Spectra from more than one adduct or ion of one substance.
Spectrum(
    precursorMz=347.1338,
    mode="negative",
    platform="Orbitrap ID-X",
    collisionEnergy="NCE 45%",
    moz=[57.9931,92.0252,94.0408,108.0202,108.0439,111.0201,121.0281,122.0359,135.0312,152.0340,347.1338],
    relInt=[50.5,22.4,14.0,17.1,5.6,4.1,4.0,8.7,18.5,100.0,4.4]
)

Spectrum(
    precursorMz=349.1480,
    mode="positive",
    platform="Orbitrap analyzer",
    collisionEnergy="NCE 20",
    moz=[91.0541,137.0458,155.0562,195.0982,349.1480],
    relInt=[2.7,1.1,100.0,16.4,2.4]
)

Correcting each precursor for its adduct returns 348.1411 from 347.1338 as [M-H]-; 348.1407 from 349.1480 as [M+H]+.
Give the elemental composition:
C17H18F2N4O2
Note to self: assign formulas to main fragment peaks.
from the [M-H]- precursor, 152.0340 C5H4N4O2-, 135.0312 C5H3N4O-, 108.0202 C4H2N3O-, 92.0252 C4H2N3-, 57.9931 CNO2-
What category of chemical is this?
Diazines / Pyrimidines and pyrimidine derivatives
Predicted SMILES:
O=C(NO)c1cnc(NC2(c3ccccc3)CCC(F)(F)CC2)nc1
